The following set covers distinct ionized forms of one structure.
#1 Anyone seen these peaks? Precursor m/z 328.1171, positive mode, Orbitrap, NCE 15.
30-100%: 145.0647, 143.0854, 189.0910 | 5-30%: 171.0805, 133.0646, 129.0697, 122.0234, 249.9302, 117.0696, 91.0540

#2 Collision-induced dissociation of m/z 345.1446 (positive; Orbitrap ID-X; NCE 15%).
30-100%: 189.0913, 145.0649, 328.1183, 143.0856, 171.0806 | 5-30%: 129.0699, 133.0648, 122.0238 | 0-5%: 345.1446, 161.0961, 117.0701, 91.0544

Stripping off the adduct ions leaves 327.1098 from 328.1171 as [M+H]+; 327.1108 from 345.1446 as [M+NH4]+.
Formula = C18H17NO5
Fragments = from the [M+NH4]+ precursor, 328.1183 C18H18NO5+, 189.0913 C12H13O2+, 171.0806 C12H11O+, 145.0649 C10H9O+, 143.0856 C11H11+
Class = Benzene and substituted derivatives / Nitrobenzenes
Smiles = O=C1OC(COc2ccccc2[N+](=O)[O-])CC1Cc1ccccc1
Name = 3BDO
